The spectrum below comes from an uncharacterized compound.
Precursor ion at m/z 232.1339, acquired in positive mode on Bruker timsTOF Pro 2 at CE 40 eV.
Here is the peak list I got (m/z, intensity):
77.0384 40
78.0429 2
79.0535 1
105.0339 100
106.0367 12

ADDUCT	[M+H-H2O]+
FORMULA	C14H19NO3
SMILES	CC(C)(NC(=O)c1ccccc1)C(C)(C)C(=O)O
